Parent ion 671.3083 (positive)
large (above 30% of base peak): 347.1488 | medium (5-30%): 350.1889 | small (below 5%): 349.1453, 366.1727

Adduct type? [2M+Na]+
What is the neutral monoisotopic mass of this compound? 324.1586
Molecular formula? C18H20N4O2
MS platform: Bruker timsTOF Pro 2
Which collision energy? 20 eV
CCS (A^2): 221.7
